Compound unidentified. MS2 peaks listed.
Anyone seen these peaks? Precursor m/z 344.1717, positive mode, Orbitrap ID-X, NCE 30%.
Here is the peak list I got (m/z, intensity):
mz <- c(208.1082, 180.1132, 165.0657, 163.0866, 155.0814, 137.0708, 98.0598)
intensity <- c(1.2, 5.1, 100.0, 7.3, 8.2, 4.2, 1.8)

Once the [M+H]+ adduct is accounted for, M = 344.1717 - 1.0073 = 343.1644 Da.
Considering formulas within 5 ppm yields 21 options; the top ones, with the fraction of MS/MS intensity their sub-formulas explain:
C17H21N5O3 0.0 ppm, 100%
C12H22ClN9O +2.4 ppm, 100%
C11H22N9O2P +3.0 ppm, 100%
C14H22FN5O4 -3.4 ppm, 100%
Candidate C17H21N5O3 preferred (0.0 ppm, RDBE 10); candidates such as C12H22ClN9O achieve the same coverage only with more heteroatom kinds.
Subformula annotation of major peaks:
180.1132 C9H14N3O+, loss of C8H8N2O2
165.0657 C8H9N2O2+, loss of C9H13N3O
163.0866 C9H11N2O+, loss of C8H11N3O2
137.0708 C7H9N2O+, loss of C10H13N3O2
Answer: C17H21N5O3, C(Cn1nc(C2CC2)ccc1=O)NC(=O)Cn1cnc(C)c(C)c1=O
